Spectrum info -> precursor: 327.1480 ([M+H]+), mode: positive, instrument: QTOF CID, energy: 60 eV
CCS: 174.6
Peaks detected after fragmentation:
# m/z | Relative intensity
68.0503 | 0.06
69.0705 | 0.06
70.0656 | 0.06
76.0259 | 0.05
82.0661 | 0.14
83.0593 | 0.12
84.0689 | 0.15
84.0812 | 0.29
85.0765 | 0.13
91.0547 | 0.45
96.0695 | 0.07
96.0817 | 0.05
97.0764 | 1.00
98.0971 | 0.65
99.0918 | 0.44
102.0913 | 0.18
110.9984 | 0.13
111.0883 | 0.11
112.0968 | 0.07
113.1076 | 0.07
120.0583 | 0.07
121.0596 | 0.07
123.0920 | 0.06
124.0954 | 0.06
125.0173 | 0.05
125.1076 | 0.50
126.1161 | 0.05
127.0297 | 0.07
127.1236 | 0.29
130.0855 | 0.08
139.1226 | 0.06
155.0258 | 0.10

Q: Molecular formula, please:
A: C16H23ClN2O3
Q: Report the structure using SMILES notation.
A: CCC(C(=O)O)N1CCN(CCOc2ccccc2Cl)CC1
